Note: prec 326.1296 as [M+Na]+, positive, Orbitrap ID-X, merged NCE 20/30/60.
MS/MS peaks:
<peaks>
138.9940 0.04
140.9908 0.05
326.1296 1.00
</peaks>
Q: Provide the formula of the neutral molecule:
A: C16H21N3OS
Q: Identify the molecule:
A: 1-{3-[(4-ethyl-1,3-benzothiazol-2-yl)amino]propyl}pyrrolidin-2-one
Q: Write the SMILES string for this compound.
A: CCc1cccc2sc(NCCCN3CCCC3=O)nc12
